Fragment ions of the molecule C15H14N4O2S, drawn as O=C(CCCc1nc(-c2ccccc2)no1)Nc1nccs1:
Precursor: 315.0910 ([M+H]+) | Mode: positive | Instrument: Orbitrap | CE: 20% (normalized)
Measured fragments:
- tall: 101.0166 [C3H5N2S+]	173.0711 [C10H9N2O+]	215.0817 [C12H11N2O2+]
- medium: 119.0603 [C7H7N2+]	161.0709 [C9H9N2O+]	187.0866 [C11H11N2O+]	197.0379	315.0915 [C15H15N4O2S+]
- short: 55.0178 [C3H3O+]	96.0442 [C5H6NO+]	155.0274 [C6H7N2OS+]	169.0429 [C7H9N2OS+]	231.0566
